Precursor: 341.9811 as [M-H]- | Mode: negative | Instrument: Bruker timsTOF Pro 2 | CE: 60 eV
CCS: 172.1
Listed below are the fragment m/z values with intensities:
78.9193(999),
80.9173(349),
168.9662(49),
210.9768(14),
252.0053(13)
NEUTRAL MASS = 342.9878
FORMULA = C13H14BrNO3S
FRAGMENTS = 168.9662 C7H6Br-; 78.9193 Br-
GROUPS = carboxylic acid; amide; thioether; benzene ring; aryl bromide
SMILES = Cc1cc(Br)ccc1C(=O)NC1(C(=O)O)CCSC1
NAME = 3-(4-bromo-2-methylbenzamido)thiolane-3-carboxylic acid
